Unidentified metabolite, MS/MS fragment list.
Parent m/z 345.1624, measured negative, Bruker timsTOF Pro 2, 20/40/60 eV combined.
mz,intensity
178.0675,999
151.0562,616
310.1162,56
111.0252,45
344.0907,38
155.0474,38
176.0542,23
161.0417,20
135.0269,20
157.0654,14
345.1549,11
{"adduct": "[M-H]-", "neutral_mass": "346.1693", "formula": "C19H23FN2O3", "smiles": "Cc1c(CNC(=O)NC2CCOC(C3CC3)C2)oc2ccc(F)cc12", "name": "1-(2-cyclopropyloxan-4-yl)-3-[(5-fluoro-3-methyl-1-benzofuran-2-yl)methyl]urea"}
